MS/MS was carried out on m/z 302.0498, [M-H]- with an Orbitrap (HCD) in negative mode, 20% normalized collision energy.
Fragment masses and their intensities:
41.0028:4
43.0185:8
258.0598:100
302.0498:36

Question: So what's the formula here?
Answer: C12H14FNO5S
Question: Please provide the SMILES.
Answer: Cc1cccc(S(=O)(=O)N2CCOC(C(=O)O)C2)c1F
Question: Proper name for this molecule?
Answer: 4-(2-fluoro-3-methylbenzenesulfonyl)morpholine-2-carboxylic acid
